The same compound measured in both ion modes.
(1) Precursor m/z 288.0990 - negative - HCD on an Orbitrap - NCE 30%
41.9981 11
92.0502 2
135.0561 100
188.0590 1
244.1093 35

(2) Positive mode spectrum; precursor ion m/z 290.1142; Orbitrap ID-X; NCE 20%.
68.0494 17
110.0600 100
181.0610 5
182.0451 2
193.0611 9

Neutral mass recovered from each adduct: 289.1063 from 288.0990 as [M-H]-; 289.1069 from 290.1142 as [M+H]+.
Formula:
C14H15N3O4
For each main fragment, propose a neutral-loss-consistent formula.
from the [M+H]+ precursor, 193.0611 C9H9N2O3+, 181.0610 C8H9N2O3+, 110.0600 C6H8NO+, 68.0494 C4H6N+
Q: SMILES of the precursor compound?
c1(CNC(=O)c2ccc(C(=O)O)c(C)n2)c(C)noc1C
